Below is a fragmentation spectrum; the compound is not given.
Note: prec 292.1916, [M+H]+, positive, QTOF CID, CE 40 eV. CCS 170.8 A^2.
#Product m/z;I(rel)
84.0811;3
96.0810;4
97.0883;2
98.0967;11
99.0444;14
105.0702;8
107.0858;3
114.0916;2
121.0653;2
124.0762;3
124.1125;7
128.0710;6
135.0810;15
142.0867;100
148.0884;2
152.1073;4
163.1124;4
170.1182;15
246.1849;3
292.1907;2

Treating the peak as [M+H]+ leaves a neutral of 292.1916 - 1.0073 = 291.1843 Da.
Filtering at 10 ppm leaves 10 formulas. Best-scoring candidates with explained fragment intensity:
C14H26FNO4 -0.9 ppm, 78%
C17H25NO3 +3.0 ppm, 98%
C11H26N5O2P +6.6 ppm, 84%
C10H22FN7O2 +8.3 ppm, 87%
Of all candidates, C17H25NO3 explains the product ions best (+3.0 ppm, RDBE 6).
Consistent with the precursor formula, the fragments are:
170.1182 C9H16NO2+, loss of C8H10O
163.1124 C11H15O+, loss of C6H11NO2
142.0867 C7H12NO2+, loss of C10H14O
135.0810 C9H11O+, loss of C8H15NO2
128.0710 C6H10NO2+, loss of C11H16O
124.1125 C8H14N+, loss of C9H12O3
105.0702 C8H9+, loss of C9H17NO3
99.0444 C5H7O2+, loss of C12H19NO
98.0967 C6H12N+, loss of C11H14O3
Product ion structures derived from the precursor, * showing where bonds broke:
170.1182 *CCCN1CCCC(C(=O)O)C1
163.1124 *CCCOc1ccc(C)c(C)c1
142.0867 *CN1CCCC(C(=O)O)C1
135.0810 *COc1ccc(C)c(C)c1
Annotation: C1CC(C(=O)O)CN(CCCOc2ccc(C)c(C)c2)C1, C17H25NO3
